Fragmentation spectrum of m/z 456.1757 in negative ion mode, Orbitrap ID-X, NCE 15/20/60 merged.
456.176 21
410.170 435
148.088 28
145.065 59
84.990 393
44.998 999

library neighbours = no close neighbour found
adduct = [M+HCOO]-
formula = C20H24F3N3O3
fragments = 410.170 C20H23F3N3O3-, 145.065 C10H9O-, 84.990 CF3O-
neutral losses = CH2O2 (formic acid from the adduct) to 410.170
smiles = Cc1c(CCC(=O)NC2(c3cccc(OC(F)(F)F)c3)CCOCC2)cnn1C
name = 3-(1,5-dimethyl-1H-pyrazol-4-yl)-N-{4-[3-(trifluoromethoxy)phenyl]oxan-4-yl}propanamide
